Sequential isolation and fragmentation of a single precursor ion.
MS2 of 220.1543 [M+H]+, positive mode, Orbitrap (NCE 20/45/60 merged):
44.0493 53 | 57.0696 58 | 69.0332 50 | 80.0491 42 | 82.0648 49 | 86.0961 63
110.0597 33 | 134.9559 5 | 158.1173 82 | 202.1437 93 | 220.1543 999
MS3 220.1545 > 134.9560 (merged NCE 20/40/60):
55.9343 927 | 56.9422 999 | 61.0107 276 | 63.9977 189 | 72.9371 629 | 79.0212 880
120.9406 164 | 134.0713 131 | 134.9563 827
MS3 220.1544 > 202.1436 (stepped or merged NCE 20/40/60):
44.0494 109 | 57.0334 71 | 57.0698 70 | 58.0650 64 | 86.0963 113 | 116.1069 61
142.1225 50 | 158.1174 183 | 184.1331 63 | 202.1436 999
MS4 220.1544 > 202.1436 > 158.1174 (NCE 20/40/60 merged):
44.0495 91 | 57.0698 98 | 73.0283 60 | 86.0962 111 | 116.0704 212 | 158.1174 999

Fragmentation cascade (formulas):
C10H22NO4+ -(H2O)-> C10H20NO3+ -(C2H4O)-> C8H16NO2+
- Provide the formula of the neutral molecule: C10H21NO4
- Classification: Organoheterocyclic compounds / Piperidines
- Annotated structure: CCCCN1CC(O)C(O)C(O)C1CO
- Compound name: Miglustat
